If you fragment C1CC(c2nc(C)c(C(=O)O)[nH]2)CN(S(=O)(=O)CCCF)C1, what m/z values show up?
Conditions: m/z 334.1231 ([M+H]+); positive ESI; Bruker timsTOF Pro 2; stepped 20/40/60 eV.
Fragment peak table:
108.0686	6.9 [C6H8N2+]
109.0760	5.9 [C6H9N2+]
121.0763	3.5 [C7H9N2+]
133.0764	9.5 [C8H9N2+]
134.0832	16.9
135.0718	13.4 [C5H13NOS+]
148.0876	4.4
161.0714	3.9 [C9H9N2O+]
163.0869	3.2 [C9H11N2O+]
163.1107	25.2
175.0869	3.0 [C10H11N2O+]
190.0980	8.9 [C10H12N3O+]
274.0660	3.7 [C10H13FN3O3S+]
296.1066	13.9 [C13H18N3O3S+]
316.1132	100.0 [C13H19FN3O3S+]
334.1235	53.1 [C13H21FN3O4S+]
CCS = 174.1
